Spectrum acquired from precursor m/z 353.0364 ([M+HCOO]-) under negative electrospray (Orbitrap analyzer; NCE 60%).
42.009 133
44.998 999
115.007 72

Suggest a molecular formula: C8H8N10S2. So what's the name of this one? 3,6-bis[(1-methyl-1H-tetraazol-5-yl)sulfanyl]pyridazine. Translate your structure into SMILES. Cn1nnnc1Sc1ccc(Sc2nnnn2C)nn1.
